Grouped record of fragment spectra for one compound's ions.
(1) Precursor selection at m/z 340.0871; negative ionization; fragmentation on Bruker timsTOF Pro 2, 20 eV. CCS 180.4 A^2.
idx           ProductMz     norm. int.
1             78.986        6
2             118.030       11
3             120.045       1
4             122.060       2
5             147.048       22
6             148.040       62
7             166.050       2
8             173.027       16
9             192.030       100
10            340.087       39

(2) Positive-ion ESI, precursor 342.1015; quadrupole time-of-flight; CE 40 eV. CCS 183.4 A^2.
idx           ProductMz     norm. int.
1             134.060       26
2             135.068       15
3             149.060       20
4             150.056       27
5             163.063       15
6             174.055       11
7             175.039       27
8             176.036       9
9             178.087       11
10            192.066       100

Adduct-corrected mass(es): 341.0944 from 340.0871 as [M-H]-, 341.0942 from 342.1015 as [M+H]+.
formula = C15H19NO6S
fragments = from the [M-H]- precursor, 192.030 C9H6NO4-; 173.027 C7H9O3S-; 148.040 C8H6NO2-; 147.048 C6H11O2S-; 118.030 C7H4NO-
smiles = c1c(NC(=O)CS(=O)(=O)C2CCCC2)ccc(C(=O)O)c1OC
